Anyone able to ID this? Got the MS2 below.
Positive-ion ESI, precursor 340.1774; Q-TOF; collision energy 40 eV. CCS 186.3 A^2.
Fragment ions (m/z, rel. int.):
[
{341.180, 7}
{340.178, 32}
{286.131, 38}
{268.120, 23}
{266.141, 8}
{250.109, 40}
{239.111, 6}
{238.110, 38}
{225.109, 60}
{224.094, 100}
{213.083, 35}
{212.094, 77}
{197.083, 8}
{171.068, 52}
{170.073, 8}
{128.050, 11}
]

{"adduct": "[M+H]+", "formula": "C18H21N5O2", "smiles": "OC(CNc1cc(-c2ccccc2)nc2ncnn12)COCC1CC1", "name": "1-(cyclopropylmethoxy)-3-({5-phenyl-[1,2,4]triazolo[1,5-a]pyrimidin-7-yl}amino)propan-2-ol"}
